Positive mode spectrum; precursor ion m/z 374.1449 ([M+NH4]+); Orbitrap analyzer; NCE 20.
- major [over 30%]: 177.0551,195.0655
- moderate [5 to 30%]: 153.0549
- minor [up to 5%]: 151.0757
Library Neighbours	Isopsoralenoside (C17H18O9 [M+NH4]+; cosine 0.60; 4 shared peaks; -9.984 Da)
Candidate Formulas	C16H20O9 (+1.0 ppm), C8H21ClF3N6O2P (+1.8 ppm), C17H21FO5S (+4.8 ppm); 52 CHNOPSFCl formulas within 5 ppm
Formula	C16H20O9
Class	Organooxygen compounds / Carbohydrates and carbohydrate conjugates
Smiles	COc1ccc(C=CC(=O)O)c(OC2OC(CO)C(O)C(O)C2O)c1
Main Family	Asteraceae
